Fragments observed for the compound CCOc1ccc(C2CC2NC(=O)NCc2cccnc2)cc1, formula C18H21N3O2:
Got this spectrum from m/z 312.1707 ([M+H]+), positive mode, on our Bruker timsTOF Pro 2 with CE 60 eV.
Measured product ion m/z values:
**Big peaks [30-100%]** 93.0580, 135.0560
**Mid-size peaks [5-30%]** 92.0502, 107.0499, 105.0705, 107.0610, 80.0503
**Small peaks [0-5%]** 77.0394, 131.0498, 133.0646, 115.0548, 103.0552
Ion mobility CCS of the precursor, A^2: 186.8
